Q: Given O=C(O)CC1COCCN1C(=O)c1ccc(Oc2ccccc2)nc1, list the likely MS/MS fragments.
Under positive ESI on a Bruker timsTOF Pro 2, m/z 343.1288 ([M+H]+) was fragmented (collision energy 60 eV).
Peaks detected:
- tall: 69.0701, 77.0386, 115.0554, 142.0653, 170.0604, 198.0537
- medium: 86.0600, 95.0124, 104.0493, 117.0575, 122.0241
CCS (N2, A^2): 182.2
